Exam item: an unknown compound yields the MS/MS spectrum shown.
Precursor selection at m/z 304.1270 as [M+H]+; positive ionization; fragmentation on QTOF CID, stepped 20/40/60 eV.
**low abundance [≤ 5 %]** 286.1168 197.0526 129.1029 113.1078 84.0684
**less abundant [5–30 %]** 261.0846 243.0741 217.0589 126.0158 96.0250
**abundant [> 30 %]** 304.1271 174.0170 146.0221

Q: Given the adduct [M+H]+, what is the neutral mass? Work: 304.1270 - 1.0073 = 303.1197 Da.
Searched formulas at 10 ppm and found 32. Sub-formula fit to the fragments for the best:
C8H22FN5O2S2 -0.6 ppm, 96%
C8H22N3O7P +0.6 ppm, 96%
C13H16F3N3O2 +0.9 ppm, 100%
C11H13N9O2 +1.7 ppm, 96%
C11H21N5OS2 +3.2 ppm, 96%
Fragments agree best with C13H16F3N3O2, which has 6 rings plus double bonds and a +0.9 ppm error.
Main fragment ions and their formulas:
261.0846 C11H12F3N2O2+, loss of C2H5N
243.0741 C11H10F3N2O+, loss of C2H7NO
217.0589 C9H8F3N2O+, loss of C4H9NO
174.0170 C7H3F3NO+, loss of C6H14N2O
146.0221 C6H3F3N+, loss of C7H14N2O2
Best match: O=C(c1ccc(C(F)(F)F)nc1)N1CCN(CCO)CC1 [C13H16F3N3O2]
